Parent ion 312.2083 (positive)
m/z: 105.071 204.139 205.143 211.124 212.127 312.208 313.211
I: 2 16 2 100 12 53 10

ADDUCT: [M+H]+
CANDIDATE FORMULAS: C11H27ClFN7 (+3.1 ppm), C19H25N3O (+4.1 ppm), C14H31FNO3P (-4.9 ppm), C15H31ClFNO2 (-5.5 ppm), C14H25F4N3 (+8.2 ppm); 14 CHNOPSFCl formulas within 10 ppm
FORMULA: C19H25N3O
FRAGMENTS: 211.124 C14H15N2+; 204.139 C13H18NO+
SMILES: Cc1ccnc(NCc2ccccc2CN2CCCC2CO)c1
NAME: {1-[(2-{[(4-methylpyridin-2-yl)amino]methyl}phenyl)methyl]pyrrolidin-2-yl}methanol
INSTRUMENT: Bruker timsTOF Pro 2
COLLISION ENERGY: 20 eV
